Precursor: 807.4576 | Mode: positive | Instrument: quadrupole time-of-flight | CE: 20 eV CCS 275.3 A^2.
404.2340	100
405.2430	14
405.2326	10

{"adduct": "[2M+H]+", "formula": "C22H30FN3O3"}
